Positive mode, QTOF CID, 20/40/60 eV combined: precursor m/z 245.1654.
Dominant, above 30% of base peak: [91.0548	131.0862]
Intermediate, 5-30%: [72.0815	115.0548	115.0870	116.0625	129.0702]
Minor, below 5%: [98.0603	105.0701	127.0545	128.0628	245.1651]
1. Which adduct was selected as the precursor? [M+H]+
2. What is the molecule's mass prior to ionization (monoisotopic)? 244.1576
3. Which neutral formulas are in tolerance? C15H20N2O (+2.3 ppm), C14H25ClO (-5.2 ppm), C10H20F4N2 (+7.6 ppm), C8H17FN8 (+8.6 ppm); 6 CHNOPSFCl formulas within 10 ppm
4. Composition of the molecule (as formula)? C15H20N2O
5. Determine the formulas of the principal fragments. 131.0862 C10H11+; 116.0625 C9H8+; 91.0548 C7H7+
6. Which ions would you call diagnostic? 91.0548 = benzyl/tropylium
7. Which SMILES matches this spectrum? C1Cc2c(C)cccc2C1NC(=O)N(C)CC=C
8. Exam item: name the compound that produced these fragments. 3-methyl-1-(4-methyl-2,3-dihydro-1H-inden-1-yl)-3-(prop-2-en-1-yl)urea
